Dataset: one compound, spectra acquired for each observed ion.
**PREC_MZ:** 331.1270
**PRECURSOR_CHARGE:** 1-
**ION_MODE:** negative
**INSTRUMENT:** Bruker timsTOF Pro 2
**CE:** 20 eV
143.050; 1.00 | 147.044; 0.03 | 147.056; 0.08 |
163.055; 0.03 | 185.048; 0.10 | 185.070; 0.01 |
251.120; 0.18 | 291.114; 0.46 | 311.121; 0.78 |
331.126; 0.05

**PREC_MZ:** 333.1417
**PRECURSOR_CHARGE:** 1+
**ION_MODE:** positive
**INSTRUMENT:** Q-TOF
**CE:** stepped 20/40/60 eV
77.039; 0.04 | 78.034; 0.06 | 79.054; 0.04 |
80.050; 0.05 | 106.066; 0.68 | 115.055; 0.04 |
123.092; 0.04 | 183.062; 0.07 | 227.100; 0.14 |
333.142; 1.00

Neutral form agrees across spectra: 332.1343 from 331.1270 as [M-H]-, 332.1344 from 333.1417 as [M+H]+.
Formula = C18H18F2N2O2
Fragments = from the [M+H]+ precursor, 227.100 C11H13F2N2O+, 183.062 C10H9F2O+, 106.066 C7H8N+, 80.050 C5H6N+, 78.034 C5H4N+
Smiles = CC(NC(=O)C1Cc2ccccc2OC1C(F)F)c1cccnc1
Name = (2RS,3RS)-2-(difluoromethyl)-N-[(1S)-1-(pyridin-3-yl)ethyl]-3,4-dihydro-2H-1-benzopyran-3-carboxamide
